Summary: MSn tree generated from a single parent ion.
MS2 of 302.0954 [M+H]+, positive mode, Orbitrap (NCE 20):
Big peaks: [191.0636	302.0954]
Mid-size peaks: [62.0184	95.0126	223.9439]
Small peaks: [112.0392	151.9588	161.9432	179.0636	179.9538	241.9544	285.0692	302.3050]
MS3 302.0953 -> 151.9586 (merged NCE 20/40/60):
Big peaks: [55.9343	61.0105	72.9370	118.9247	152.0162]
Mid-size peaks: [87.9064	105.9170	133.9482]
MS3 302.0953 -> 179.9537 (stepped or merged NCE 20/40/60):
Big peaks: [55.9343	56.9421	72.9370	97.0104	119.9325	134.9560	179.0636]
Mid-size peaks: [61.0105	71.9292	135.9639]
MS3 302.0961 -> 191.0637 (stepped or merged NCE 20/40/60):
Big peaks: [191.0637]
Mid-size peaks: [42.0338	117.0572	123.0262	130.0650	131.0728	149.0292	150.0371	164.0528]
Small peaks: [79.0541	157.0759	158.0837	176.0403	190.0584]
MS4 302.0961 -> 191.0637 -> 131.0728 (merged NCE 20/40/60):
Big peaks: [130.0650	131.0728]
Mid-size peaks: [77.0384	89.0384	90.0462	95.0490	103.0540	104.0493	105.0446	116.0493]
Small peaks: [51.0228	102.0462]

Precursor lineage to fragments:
C15H16N3O2S+ -(C5H5NO2)-> C10H11N2S+
{"formula": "C15H15N3O2S", "smiles": "Cn1cc(-c2ccc(CCNC(=O)c3ccoc3)s2)cn1"}
